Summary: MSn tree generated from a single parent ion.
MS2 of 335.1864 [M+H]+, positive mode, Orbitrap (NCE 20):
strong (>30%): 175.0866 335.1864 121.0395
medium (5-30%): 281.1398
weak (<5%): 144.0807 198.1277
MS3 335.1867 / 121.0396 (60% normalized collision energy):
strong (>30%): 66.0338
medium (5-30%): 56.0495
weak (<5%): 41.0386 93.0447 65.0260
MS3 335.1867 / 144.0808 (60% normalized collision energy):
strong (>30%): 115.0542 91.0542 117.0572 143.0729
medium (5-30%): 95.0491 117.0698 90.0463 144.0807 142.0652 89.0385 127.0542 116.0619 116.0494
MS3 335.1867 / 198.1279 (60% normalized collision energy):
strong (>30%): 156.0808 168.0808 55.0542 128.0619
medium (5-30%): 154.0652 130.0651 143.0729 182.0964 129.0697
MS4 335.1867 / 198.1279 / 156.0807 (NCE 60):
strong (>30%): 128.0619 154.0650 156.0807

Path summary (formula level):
C20H23N4O+, minus C14H18N2 gives C6H5N2O+
C20H23N4O+, minus C10H13N3O gives C10H10N+
1. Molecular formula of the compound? C20H22N4O
2. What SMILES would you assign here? O=C(NCCc1c[nH]c2ccccc12)c1ccc(NCC2CC2)nc1
